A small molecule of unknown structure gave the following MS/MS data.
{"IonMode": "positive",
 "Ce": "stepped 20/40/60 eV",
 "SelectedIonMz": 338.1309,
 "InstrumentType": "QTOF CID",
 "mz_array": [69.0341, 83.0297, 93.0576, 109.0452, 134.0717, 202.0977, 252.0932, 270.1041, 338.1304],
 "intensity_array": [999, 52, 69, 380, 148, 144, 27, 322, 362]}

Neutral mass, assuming [M+H]+: 338.1309 - 1.0073 = 337.1236 Da.
Elemental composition C19H16FN3O2 (+2.9 ppm, RDBE 13), picked from 61 formulas within 10 ppm.
Fragment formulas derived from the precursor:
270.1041 C15H13FN3O+, loss of C4H4O
202.0977 C11H12N3O+, loss of C8H5FO
134.0717 C7H8N3+, loss of C12H9FO2
109.0452 C7H6F+, loss of C12H11N3O2; fluorobenzyl
93.0576 C6H7N+, loss of C13H10FN2O2
Result: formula C19H16FN3O2, SMILES O=C(Cc1cccc(F)c1)Nc1cccc(-c2noc(C3CC3)n2)c1
